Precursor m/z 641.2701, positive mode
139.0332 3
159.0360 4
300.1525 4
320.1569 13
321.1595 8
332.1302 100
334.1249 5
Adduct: [2M+Na]+
Formula: C16H23NO3S
Fragments: 332.1302 C16H23NNaO3S+
Instrument: Bruker timsTOF Pro 2
Collision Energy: 60 eV
Ccs: 249.5
